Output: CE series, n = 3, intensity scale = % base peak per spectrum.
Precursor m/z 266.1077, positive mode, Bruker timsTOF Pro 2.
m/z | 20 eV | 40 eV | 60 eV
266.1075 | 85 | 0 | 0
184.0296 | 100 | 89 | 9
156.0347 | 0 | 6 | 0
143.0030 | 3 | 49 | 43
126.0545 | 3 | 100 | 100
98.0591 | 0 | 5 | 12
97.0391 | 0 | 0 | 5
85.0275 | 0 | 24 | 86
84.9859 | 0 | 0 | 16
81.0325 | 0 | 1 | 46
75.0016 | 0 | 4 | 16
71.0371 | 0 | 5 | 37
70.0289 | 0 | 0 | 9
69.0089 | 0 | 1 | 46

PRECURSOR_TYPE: [M+H]+. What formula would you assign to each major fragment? 184.0296 C5H6N5OS+. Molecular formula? C11H15N5OS. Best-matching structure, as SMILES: Cc1nn2c(SCC3CCCC3)nnc2nc1O.
